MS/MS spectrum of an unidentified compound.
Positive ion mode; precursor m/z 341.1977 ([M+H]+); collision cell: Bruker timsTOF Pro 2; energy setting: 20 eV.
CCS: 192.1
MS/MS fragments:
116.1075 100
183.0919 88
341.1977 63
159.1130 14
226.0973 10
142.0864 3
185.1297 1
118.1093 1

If [M+H]+ is correct, the neutral compound is 341.1977 - 1.0073 = 340.1904 Da.
39 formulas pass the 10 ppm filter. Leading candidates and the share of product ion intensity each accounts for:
C10H26FN8O2P +1.1 ppm, 100%
C19H24N4O2 +1.5 ppm, 100%
C9H22F2N10O2 +2.6 ppm, 100%
C11H28N6O4S +3.4 ppm, 100%
Fragment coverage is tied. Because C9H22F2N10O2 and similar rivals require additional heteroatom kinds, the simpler C19H24N4O2 is chosen (+1.5 ppm; RDBE 10).
Candidate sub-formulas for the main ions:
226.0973 C13H12N3O+, loss of C6H13NO
183.0919 C12H11N2+, loss of C7H14N2O2
159.1130 C7H15N2O2+, loss of C12H10N2
142.0864 C7H12NO2+, loss of C12H13N3
116.1075 C6H14NO+, loss of C13H11N3O
We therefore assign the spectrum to CC(NC(=O)N1CCOC(C)C1C)c1ccc(-c2cncnc2)cc1, a compound of formula C19H24N4O2.
Stereo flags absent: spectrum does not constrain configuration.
